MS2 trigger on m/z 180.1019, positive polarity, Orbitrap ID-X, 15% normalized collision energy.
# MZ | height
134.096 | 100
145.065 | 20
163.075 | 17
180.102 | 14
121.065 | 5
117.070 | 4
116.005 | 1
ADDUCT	[M+H]+
CANDIDATE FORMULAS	C10H13NO2 (0.0 ppm), C5H14ClN5 (+4.7 ppm)
FORMULA	C10H13NO2
NEUTRAL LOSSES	H3N (ammonia) to 163.075, CH2O2 (formic acid (or H2O + CO)) to 134.096
SMILES	Cc1ccc(CC(N)C(=O)O)cc1
